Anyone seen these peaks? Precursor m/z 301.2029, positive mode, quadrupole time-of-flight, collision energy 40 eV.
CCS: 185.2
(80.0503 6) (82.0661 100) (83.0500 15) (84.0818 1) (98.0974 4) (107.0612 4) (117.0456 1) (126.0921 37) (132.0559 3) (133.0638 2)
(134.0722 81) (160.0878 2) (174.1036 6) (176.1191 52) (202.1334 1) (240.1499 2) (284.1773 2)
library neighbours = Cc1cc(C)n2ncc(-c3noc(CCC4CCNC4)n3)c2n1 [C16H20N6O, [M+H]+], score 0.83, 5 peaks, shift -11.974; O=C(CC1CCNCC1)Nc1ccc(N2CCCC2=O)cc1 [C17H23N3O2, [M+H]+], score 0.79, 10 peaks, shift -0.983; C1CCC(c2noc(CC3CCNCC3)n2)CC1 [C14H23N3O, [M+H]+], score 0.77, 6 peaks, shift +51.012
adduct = [M+H]+
candidate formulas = C9H26ClFN8 (+1.1 ppm), C14H25FN4O2 (-1.8 ppm), C17H24N4O (+2.0 ppm), C15H29N2O2P (-3.5 ppm); 11 CHNOPSFCl formulas within 10 ppm
formula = C17H24N4O
precursor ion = C17H25N4O+
fragments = 176.1191 C10H14N3+, 134.0722 C7H8N3+, 82.0661 C5H8N+
rdbe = 8
name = 2-(piperidin-4-yl)-N-[2-(propan-2-yl)-2H-indazol-5-yl]acetamide
smiles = CC(C)n1cc2cc(NC(=O)CC3CCNCC3)ccc2n1
